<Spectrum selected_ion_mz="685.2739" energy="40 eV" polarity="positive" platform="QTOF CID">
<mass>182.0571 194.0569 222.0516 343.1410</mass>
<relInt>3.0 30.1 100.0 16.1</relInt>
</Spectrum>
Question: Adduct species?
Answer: [2M+H]+
Question: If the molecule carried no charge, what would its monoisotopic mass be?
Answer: 342.1328
Question: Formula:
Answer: C17H18N4O4
Question: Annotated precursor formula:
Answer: C34H37N8O8+
Question: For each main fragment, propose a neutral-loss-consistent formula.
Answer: 194.0569 C8H8N3O3+, 182.0571 C7H8N3O3+
Question: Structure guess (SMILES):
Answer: CCc1ccccc1NC(=O)Cn1c(=O)c(C#N)cn(CCO)c1=O
Question: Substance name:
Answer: 2-[5-cyano-3-(2-hydroxyethyl)-2,6-dioxo-1,2,3,6-tetrahydropyrimidin-1-yl]-N-(2-ethylphenyl)acetamide
